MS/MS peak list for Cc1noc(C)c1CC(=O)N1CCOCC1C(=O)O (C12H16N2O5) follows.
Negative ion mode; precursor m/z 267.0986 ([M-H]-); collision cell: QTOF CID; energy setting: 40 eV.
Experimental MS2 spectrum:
```text
69.0348 : 17% C4H5O-
113.0257 : 9% C5H5O3-
130.0510 : 100% C5H8NO3-
154.0534 : 3%
```
Ion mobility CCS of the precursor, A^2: 161.2
